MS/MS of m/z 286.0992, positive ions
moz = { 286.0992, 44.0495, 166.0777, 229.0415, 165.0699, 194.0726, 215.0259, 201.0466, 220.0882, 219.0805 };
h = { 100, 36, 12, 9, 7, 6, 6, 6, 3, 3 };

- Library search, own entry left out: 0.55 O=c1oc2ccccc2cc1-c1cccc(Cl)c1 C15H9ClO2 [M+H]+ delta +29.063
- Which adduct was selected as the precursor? [M+H]+
- neutral_monoisotopic_mass: 285.0920
- Formulas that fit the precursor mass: C17H16ClNO (-0.4 ppm), C10H15F4N3S (-1.3 ppm), C9H18Cl2FN5 (-1.4 ppm), C9H20ClN3O3S (+1.9 ppm), C15H12FN3O2 (+2.0 ppm); 16 CHNOPSFCl formulas within 5 ppm
- Anyone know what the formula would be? C17H16ClNO
- Give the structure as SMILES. CN1CC2c3ccccc3Oc3ccc(Cl)cc3C2C1
- Can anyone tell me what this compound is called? Asenapine
- Instrument: Orbitrap ID-X
- CE: merged NCE 20/45/60
